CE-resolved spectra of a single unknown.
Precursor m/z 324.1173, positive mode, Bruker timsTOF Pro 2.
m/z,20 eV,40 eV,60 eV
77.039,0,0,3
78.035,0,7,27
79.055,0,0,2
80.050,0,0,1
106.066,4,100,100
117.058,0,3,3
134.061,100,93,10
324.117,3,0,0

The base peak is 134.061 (C8H8NO+) when the collision energy is low and 106.066 (C7H8N+) when it is high.
Question: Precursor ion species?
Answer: [M+H]+
Question: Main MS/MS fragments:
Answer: 134.061 C8H8NO+, 106.066 C7H8N+, 78.035 C5H4N+
Question: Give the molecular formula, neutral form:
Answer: C18H17N3OS
Question: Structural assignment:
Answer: Cc1csc(-c2cccc(NC(=O)CCc3ccccn3)c2)n1
